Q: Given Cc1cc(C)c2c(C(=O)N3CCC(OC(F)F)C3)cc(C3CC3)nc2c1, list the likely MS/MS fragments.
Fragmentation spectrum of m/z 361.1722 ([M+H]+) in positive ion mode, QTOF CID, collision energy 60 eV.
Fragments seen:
# SMALL PEAKS (≤ 5 %)
180.0814	223.1239	168.0806 [C12H10N+]	170.0969 [C12H12N+]	195.1050
# MID-SIZE PEAKS (5–30 %)
224.1081	196.1127	182.0972	208.1123 [C15H14N+]	181.0891 [C13H11N+]	154.0661	237.1029	183.1039 [C13H13N+]	293.1658
# BIG PEAKS (> 30 %)
197.1204 [C14H15N+]
CCS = 187.7
